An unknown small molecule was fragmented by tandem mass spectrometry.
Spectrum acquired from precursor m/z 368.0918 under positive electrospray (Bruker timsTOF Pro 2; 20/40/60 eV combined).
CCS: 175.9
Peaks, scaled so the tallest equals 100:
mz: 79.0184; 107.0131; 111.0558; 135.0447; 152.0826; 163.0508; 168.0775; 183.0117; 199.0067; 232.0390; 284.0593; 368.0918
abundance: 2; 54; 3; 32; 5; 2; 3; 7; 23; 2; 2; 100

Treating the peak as [M+H]+ leaves a neutral of 368.0918 - 1.0073 = 367.0845 Da.
formula_candidates=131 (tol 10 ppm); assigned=C15H17N3O6S; error=+2.0 ppm; rdbe=9
What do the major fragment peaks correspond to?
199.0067 C8H7O4S+, loss of C7H11N3O2
183.0117 C8H7O3S+, loss of C7H11N3O3
152.0826 C7H10N3O+, loss of C8H8O5S
135.0447 C8H7O2+, loss of C7H11N3O4S
107.0131 C6H3O2+, loss of C9H15N3O4S
Substructure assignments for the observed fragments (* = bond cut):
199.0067 *S(=O)(=O)c1cccc2c1OCCO2
135.0447 *c1cccc2c1OCCO2
It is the C15H17N3O6S compound drawn as Cc1nnc(C2CN(S(=O)(=O)c3cccc4c3OCCO4)CCO2)o1.
